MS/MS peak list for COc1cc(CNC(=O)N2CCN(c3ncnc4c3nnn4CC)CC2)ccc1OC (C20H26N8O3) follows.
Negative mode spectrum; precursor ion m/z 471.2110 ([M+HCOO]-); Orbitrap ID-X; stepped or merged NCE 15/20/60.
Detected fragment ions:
44.998	100
119.036	14
232.131	9
